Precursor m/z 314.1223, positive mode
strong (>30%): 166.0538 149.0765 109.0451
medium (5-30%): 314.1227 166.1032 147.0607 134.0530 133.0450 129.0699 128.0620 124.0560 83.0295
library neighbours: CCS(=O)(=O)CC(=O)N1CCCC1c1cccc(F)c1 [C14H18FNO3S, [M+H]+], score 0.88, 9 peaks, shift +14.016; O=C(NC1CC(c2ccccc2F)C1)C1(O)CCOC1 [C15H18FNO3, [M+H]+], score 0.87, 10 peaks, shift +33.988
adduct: [M+H]+
candidate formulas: C15H20FNO3S (+0.7 ppm), C8H20FN7OS2 (-1.5 ppm), C10H16ClN9O (-5.1 ppm), C15H23NO2S2 (-6.4 ppm); 37 CHNOPSFCl formulas within 10 ppm
formula: C15H20FNO3S
rdbe: 6
groups: amide; sulfone; benzene ring; aryl fluoride
smiles: CCCS(=O)(=O)CC(=O)NCC1(c2cccc(F)c2)CC1
instrument: Bruker timsTOF Pro 2
collision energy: 20/40/60 eV combined
ccs: 172.2
